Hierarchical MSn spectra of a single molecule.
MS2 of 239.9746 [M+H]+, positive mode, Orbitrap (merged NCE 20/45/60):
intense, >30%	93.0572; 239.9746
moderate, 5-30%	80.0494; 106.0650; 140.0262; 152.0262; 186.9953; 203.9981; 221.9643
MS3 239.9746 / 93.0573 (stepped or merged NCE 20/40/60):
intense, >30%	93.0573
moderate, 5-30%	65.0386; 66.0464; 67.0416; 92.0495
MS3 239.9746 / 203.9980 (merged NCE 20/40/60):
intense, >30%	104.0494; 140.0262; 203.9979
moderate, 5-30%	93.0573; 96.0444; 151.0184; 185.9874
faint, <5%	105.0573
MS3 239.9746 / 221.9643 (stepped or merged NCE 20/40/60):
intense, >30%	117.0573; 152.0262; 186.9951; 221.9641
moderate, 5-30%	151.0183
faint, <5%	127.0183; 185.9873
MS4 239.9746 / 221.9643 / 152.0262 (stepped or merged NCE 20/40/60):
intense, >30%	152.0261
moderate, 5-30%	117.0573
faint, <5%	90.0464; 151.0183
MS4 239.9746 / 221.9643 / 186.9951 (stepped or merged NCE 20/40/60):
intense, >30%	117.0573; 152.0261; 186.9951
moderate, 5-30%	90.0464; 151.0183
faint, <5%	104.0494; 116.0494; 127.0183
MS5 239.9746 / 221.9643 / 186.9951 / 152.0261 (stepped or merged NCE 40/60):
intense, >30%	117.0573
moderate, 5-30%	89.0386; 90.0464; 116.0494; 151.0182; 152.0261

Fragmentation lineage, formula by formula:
C8H9Cl3NO+, minus C2H2Cl3O gives C6H7N+
C8H9Cl3NO+, minus ClH gives C8H8Cl2NO+
C8H9Cl3NO+, minus H2O gives C8H7Cl3N+, minus Cl2 gives C8H7ClN+
C8H9Cl3NO+, minus H2O gives C8H7Cl3N+, minus Cl gives C8H7Cl2N+, minus Cl gives C8H7ClN+
FORMULA: C8H8Cl3NO
NAME: PETCM
SMILES: OC(Cc1ccncc1)C(Cl)(Cl)Cl
